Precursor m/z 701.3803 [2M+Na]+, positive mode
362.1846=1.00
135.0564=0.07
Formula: C20H25N3O2
Fragments: 362.1846 C20H25N3NaO2+; 135.0564 C7H7N2O+
Smiles: COc1ccccc1CC1CCCN(C(=O)c2n[nH]c3c2CCC3)C1
Name: 1-{1H,4H,5H,6H-cyclopenta[c]pyrazole-3-carbonyl}-3-[(2-methoxyphenyl)methyl]piperidine
Instrument: Bruker timsTOF Pro 2
Collision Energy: 60 eV
Ccs: 268.5
